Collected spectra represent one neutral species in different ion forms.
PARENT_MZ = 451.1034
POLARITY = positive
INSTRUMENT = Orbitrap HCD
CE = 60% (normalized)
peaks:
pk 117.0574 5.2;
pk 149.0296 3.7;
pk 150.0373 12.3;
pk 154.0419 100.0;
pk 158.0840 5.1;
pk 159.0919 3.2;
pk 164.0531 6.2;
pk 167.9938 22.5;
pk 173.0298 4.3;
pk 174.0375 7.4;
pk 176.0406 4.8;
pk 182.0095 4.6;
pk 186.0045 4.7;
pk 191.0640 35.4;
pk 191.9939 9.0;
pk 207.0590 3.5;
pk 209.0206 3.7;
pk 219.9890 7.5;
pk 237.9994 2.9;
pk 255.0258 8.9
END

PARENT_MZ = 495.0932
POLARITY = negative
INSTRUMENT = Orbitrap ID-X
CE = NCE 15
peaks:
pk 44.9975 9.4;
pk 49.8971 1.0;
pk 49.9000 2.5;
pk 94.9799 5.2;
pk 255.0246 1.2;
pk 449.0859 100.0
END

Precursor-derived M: 450.0961 from 451.1034 as [M+H]+, 450.0950 from 495.0932 as [M+HCOO]-.
- Which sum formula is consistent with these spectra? C20H23ClN4O2S2
- MS2 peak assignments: from the [M+HCOO]- precursor, 449.0859 C20H22ClN4O2S2-
- Resolved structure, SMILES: Cc1cc(-c2c(C)sc(C)c2S(=O)(=O)N2CCN(c3cccc(Cl)c3)CC2)n[nH]1
- Name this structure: 1-(3-CHLOROPHENYL)-4-{[2,5-DIMETHYL-4-(3-METHYL-1H-PYRAZOL-5-YL)THIOPHEN-3-YL]SULFONYL}PIPERAZINE
